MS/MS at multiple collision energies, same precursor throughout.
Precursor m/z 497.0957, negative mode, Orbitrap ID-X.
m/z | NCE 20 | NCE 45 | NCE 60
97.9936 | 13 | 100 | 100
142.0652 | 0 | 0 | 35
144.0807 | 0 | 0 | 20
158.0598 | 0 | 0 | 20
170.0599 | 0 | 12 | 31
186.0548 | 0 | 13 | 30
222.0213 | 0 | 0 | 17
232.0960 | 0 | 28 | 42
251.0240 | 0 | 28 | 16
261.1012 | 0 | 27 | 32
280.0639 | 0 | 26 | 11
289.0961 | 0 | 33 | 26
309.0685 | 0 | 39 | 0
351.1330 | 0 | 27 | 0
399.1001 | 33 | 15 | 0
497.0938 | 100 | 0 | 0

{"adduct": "[M-H]-", "formula": "C23H22N4O5S2", "smiles": "c1cc(S(=O)(=O)Nc2nccs2)ccc1NC1=CC(C)(C(=O)OCC)N(c2ccccc2)C1=O"}
